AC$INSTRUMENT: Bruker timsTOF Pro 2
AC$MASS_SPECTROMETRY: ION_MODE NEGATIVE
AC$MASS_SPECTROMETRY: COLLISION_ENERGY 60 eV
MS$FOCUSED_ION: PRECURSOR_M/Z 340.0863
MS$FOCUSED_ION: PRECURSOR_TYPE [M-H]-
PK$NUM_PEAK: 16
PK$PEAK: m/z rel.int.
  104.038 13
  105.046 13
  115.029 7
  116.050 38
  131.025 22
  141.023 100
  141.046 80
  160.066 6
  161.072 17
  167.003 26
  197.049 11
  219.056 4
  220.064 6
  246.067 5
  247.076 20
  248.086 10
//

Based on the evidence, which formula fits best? C18H16ClN3O2
Candidate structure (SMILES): CCC(=O)Nc1ccc(Cl)c(NC(=O)c2cccc3cc[nH]c23)c1
